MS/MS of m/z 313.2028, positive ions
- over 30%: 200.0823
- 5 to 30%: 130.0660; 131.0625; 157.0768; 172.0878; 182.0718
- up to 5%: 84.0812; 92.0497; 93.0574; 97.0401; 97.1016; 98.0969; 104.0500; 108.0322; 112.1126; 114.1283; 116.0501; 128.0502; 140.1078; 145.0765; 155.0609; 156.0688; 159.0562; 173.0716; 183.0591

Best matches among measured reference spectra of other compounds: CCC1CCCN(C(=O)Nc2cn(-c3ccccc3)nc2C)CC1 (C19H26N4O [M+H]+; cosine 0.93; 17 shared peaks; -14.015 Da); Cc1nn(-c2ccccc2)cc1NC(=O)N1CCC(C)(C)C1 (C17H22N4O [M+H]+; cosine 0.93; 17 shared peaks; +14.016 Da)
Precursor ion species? [M+H]+
Elemental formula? C18H24N4O
Product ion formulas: 200.0823 C11H10N3O+; 182.0718 C11H8N3+; 172.0878 C10H10N3+; 157.0768 C10H9N2+; 145.0765 C9H9N2+; 140.1078 C8H14NO+; 114.1283 C7H16N+; 97.0401 C4H5N2O+
Determine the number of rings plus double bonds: 9
Suggested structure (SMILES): Cc1nn(-c2ccccc2)cc1NC(=O)N1CCCCC(C)C1
Instrument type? Bruker timsTOF Pro 2
Which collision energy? 40 eV
Collision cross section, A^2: 183.8
